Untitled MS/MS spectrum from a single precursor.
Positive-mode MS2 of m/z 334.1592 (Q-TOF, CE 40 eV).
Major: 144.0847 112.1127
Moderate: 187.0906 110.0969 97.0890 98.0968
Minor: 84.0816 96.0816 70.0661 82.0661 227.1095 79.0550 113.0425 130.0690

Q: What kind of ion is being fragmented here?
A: [M+H]+
Q: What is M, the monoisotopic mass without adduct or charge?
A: 333.1511
Q: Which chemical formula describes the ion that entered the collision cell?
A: C17H24N3O2S+
Q: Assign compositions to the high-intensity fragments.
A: 187.0906 C8H15N2OS+; 144.0847 C7H14NS+; 112.1127 C7H14N+; 110.0969 C7H12N+; 98.0968 C6H12N+; 97.0890 C6H11N+; 96.0816 C6H10N+; 84.0816 C5H10N+
Q: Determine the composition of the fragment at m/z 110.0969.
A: C7H12N+
Q: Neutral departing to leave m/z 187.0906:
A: C9H9NO
Q: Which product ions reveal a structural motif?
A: 84.0816 = tetrahydropyridinium (piperidine type)
Q: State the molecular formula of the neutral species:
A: C17H23N3O2S
Q: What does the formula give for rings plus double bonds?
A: 8
Q: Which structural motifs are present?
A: tertiary amine; thioether; benzene ring; piperidine
Q: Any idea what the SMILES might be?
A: Cc1cccc(OCc2nnc(SCC3CCCN(C)C3)o2)c1
Q: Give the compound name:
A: 1-methyl-3-[({5-[(3-methylphenoxy)methyl]-1,3,4-oxadiazol-2-yl}sulfanyl)methyl]piperidine
